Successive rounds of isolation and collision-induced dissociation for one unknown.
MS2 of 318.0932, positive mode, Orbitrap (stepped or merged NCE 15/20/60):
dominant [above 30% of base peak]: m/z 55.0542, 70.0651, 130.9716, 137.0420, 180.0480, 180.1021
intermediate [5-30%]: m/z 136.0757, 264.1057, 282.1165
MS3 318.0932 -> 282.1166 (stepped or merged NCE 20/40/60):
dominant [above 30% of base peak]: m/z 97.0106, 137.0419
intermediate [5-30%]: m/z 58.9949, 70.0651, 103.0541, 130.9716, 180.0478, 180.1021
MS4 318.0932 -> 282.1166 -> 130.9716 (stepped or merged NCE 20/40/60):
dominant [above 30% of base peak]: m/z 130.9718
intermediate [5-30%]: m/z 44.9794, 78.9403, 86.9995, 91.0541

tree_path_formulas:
C14H21ClNO3S+ -(ClH)-> C14H20NO3S+
Adduct: [M+H]+
Formula: C14H20ClNO3S
Smiles: O=C(NCCCCc1ccc(Cl)s1)C(O)C1(O)CCC1
